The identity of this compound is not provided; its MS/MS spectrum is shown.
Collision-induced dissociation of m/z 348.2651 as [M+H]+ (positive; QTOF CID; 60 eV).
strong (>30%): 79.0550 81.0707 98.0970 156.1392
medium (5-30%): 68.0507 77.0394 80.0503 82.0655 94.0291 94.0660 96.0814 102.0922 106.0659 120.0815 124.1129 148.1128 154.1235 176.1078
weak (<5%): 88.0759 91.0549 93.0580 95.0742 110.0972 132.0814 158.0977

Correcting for [M+H]+, the parent compound comes out at 348.2651 - 1.0073 = 347.2578 Da.
Accurate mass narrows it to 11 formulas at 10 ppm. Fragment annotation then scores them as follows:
C20H33N3O2 +1.6 ppm, 99%
C17H34FN3O3 -1.7 ppm, 58%
C13H30FN9O +6.0 ppm, 74%
C16H29N9 +9.3 ppm, 66%
Assigned: C20H33N3O2; ppm error +1.6; rings + double bonds 6.
Given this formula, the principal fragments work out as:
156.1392 C9H18NO+, loss of C11H16N2O
120.0815 C8H10N+, loss of C12H24N2O2
98.0970 C6H12N+, loss of C14H22N2O2
81.0707 C6H9+, loss of C14H25N3O2
79.0550 C6H7+, loss of C14H27N3O2
Suggested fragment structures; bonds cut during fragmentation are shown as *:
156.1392 *CC1CCN(CCOC)CC1
81.0707 *C1CCC(*)CC1
79.0550 *C1CCC(*)CC1
Identified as N-{[1-(2-methoxyethyl)piperidin-4-yl]methyl}-4-(1H-pyrrol-1-yl)cyclohexane-1-carboxamide (C20H33N3O2); SMILES: COCCN1CCC(CNC(=O)C2CCC(n3cccc3)CC2)CC1
